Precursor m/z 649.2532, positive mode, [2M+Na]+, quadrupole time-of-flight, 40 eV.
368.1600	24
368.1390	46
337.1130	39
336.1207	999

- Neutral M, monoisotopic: 313.1314
- Molecular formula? C18H19NO4
- PRECURSOR_FORMULA: C36H38N2NaO8+
- Interpreted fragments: 336.1207 C18H19NNaO4+
